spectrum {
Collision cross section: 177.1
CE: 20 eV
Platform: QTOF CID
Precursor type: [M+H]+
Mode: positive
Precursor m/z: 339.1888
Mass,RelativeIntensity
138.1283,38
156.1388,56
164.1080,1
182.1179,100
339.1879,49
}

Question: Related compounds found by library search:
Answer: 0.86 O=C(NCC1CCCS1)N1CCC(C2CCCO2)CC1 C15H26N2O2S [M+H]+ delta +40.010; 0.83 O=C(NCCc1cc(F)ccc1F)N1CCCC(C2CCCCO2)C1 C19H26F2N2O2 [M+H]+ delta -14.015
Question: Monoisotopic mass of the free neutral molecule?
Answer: 338.1806
Question: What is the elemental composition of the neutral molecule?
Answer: C18H24F2N2O2
Question: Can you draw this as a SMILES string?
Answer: O=C(NCCc1cc(F)ccc1F)N1CCC(C2CCCO2)CC1
